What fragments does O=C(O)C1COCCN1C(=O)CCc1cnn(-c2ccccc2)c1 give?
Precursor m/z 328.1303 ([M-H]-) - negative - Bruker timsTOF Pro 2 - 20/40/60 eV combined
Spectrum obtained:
High [>30%] | 215.0834
Mid [5-30%] | 92.0508; 130.0515; 142.0667; 143.0623; 171.0932; 197.0724; 328.1314
